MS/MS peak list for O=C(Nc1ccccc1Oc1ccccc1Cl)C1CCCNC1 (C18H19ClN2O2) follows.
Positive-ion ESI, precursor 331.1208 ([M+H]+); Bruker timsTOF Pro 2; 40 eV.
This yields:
| m/z | rel. int. | ion |
|---|---|---|
| 84.0807 | 100 | C5H10N+ |
| 112.0760 | 13 | C6H10NO+ |
| 185.1080 | 5 | C12H13N2+ |
| 220.0525 | 5 | C12H11ClNO+ |
| 232.0526 | 2 | C13H11ClNO+ |
